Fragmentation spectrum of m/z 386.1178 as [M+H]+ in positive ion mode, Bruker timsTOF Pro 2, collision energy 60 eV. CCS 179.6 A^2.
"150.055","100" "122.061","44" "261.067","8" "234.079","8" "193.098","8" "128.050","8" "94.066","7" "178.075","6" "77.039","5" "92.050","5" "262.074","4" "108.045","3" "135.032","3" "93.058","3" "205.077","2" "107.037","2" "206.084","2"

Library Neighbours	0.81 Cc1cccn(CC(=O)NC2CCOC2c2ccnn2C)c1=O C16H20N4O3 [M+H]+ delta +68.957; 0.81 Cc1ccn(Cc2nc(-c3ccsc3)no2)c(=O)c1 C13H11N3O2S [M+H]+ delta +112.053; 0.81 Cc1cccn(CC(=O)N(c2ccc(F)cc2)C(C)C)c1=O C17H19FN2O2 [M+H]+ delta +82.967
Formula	C19H19N3O4S
Diagnostic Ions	77.039 = phenyl
Smiles	c1ccc2cccc(S(=O)(=O)Nc3cc(C(=O)N(C)C)ccc3OC)c2n1
